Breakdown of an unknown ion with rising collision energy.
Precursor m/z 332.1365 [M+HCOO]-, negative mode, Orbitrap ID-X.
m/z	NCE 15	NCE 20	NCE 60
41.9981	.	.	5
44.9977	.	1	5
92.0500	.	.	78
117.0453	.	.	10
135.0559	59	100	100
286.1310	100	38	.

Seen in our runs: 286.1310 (C14H16N5O2-) tops the low-energy scan, 135.0559 (C7H7N2O-) tops the high-energy scan.
- Assign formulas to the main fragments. 286.1310 C14H16N5O2-, 135.0559 C7H7N2O-, 92.0500 C6H6N-
- Best-fit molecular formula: C14H17N5O2
- Structure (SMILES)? Cc1cc(CNC(=O)Nc2ccc(C(N)=O)cc2)n(C)n1
